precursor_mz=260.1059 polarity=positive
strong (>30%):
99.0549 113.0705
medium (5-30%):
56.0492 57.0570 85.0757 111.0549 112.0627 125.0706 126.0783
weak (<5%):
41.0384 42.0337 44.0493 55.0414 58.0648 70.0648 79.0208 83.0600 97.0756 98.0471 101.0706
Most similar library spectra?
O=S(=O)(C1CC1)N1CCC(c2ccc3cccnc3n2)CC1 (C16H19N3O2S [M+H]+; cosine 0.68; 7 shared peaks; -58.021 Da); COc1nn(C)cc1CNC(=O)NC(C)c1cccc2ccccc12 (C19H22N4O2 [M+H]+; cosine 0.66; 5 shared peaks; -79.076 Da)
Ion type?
[M+H]+
Molecular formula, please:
C10H17N3O3S
Annotation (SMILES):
CN1CC2CN(S(=O)(=O)C3CC3)CCN2C1=O
Instrument:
Orbitrap ID-X
CE:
NCE 60
